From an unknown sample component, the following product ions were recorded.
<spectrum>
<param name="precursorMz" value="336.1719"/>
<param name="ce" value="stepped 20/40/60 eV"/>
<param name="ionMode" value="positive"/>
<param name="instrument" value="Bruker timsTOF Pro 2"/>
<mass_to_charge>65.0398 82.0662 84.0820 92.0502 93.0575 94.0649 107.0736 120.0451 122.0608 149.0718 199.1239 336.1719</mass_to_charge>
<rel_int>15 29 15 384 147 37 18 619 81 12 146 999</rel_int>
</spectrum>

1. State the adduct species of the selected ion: [M+H]+
2. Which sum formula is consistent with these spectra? C20H21N3O2
3. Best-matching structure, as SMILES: Cc1ccc(C(=O)N2CCC(C3C(=O)Nc4ccccc43)CC2)cn1
